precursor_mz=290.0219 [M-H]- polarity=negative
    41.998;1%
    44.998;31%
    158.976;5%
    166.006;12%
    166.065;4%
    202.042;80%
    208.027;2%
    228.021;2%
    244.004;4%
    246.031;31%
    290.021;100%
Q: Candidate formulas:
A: C14H10ClNO4 (-2.3 ppm), C5H9ClF3N7S (+3.8 ppm), C8H13F3NO3PS (-4.8 ppm); 27 CHNOPSFCl formulas within 5 ppm
Q: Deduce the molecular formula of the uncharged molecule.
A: C14H10ClNO4
Q: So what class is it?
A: Benzene and substituted derivatives / Benzoic acids and derivatives
Q: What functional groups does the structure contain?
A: carboxylic acid; aniline nitrogen; benzene ring; aryl chloride
Q: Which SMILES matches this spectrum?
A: O=C(O)c1ccccc1Nc1cc(Cl)ccc1C(=O)O
Q: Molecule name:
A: Lobenzarit
Q: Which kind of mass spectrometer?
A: Orbitrap ID-X
Q: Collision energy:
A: NCE 20%
